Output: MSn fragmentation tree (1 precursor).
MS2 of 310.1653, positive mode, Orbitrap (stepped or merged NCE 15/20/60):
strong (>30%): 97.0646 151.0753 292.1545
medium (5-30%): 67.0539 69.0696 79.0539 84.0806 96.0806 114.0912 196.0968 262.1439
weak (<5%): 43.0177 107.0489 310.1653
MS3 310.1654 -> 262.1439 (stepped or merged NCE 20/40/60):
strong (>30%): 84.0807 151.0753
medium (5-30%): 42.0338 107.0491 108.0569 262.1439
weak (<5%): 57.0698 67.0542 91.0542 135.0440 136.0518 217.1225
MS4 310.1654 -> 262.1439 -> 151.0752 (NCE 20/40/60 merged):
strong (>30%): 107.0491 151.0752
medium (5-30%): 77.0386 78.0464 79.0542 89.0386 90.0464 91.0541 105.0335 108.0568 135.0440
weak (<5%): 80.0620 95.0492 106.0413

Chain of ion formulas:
C16H24NO5+ -(CH4O2)-> C15H20NO3+ -(C6H9NO)-> C9H11O2+
adduct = [M+H]+
formula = C16H23NO5
smiles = COc1ccc(CC(=O)NCC2(O)CCOCC2)cc1OC
